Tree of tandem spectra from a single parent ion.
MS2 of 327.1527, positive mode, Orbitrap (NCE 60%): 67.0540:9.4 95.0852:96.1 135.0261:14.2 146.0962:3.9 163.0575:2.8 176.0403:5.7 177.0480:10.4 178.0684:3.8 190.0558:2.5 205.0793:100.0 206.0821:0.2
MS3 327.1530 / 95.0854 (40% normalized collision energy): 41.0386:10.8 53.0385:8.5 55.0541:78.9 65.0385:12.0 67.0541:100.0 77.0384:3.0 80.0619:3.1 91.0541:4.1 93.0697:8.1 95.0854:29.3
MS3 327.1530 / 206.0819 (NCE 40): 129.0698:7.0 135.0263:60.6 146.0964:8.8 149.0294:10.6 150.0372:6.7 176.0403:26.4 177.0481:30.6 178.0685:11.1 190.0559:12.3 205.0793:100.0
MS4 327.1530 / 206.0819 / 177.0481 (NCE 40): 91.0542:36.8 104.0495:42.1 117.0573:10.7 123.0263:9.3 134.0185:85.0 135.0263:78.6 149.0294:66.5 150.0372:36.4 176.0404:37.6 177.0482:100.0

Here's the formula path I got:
C19H23N2OS+, minus C12H12N2OS gives C7H11+
Adduct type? [M+H]+
From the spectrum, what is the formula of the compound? C19H22N2OS
Annotation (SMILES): CCc1ccc(-c2csc(NC(=O)C3CC4CCC3C4)n2)cc1
